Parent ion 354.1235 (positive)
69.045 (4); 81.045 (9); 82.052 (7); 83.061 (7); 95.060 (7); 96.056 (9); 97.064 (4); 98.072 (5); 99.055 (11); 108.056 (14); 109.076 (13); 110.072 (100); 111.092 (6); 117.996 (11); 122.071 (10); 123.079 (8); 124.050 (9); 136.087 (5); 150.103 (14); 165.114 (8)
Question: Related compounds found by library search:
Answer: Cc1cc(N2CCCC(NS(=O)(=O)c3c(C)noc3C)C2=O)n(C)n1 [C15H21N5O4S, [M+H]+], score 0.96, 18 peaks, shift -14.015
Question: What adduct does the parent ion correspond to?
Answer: [M+H]+
Question: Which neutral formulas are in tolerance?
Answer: C14H19N5O4S (+1.3 ppm), C10H23F3N3O3PS (+3.5 ppm), C12H24ClF3NO3P (+7.9 ppm); 82 CHNOPSFCl formulas within 10 ppm
Question: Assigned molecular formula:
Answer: C14H19N5O4S
Question: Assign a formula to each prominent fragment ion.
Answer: 150.103 C8H12N3+; 124.050 C5H6N3O+; 122.071 C6H8N3+; 117.996 C3H4NO2S+; 110.072 C5H8N3+; 109.076 C6H9N2+; 108.056 C5H6N3+; 81.045 C4H5N2+
Question: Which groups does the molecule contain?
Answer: lactam, sulfonamide, pyrazole
Question: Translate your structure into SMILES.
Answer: Cc1noc(C)c1S(=O)(=O)NC1CCCN(c2ccnn2C)C1=O
Question: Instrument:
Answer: Bruker timsTOF Pro 2
Question: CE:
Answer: 60 eV
Question: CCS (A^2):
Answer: 180.3
